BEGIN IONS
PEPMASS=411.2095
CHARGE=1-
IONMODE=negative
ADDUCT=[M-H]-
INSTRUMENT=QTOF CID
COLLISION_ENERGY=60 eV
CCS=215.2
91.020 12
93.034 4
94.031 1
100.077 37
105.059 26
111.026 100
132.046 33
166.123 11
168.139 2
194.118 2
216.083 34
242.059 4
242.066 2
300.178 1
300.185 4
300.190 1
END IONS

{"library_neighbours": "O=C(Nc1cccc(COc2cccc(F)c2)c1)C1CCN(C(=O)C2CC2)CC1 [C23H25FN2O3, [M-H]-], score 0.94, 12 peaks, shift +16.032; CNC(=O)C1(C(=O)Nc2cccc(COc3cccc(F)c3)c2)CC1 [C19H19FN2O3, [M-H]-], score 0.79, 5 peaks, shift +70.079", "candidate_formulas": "C24H29FN2O3 (+1.3 ppm), C18H31F3N2O5 (-4.2 ppm), C17H26F2N8O2 (+5.1 ppm); 84 CHNOPSFCl formulas within 10 ppm", "formula": "C24H29FN2O3", "smiles": "CC(C)(C)C(=O)N1CCC(C(=O)Nc2cccc(COc3cccc(F)c3)c2)CC1"}
